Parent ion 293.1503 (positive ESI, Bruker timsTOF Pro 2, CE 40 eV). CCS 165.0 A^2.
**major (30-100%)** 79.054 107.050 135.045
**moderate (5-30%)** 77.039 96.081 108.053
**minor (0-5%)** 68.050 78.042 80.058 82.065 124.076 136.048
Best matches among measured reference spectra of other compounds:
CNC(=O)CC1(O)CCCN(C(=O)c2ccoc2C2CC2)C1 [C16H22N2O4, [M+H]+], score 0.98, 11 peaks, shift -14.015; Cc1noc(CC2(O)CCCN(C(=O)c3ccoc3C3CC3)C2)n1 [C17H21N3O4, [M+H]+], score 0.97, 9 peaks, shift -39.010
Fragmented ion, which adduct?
[M+H]+
What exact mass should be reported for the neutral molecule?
292.1423
What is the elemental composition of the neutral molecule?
C15H20N2O4
Interpreted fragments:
135.045 C8H7O2+; 107.050 C7H7O+; 79.054 C6H7+
Total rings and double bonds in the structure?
7
Putative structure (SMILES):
NC(=O)CC1(O)CCCN(C(=O)c2ccoc2C2CC2)C1
Assigned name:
2-[1-(2-cyclopropylfuran-3-carbonyl)-3-hydroxypiperidin-3-yl]acetamide
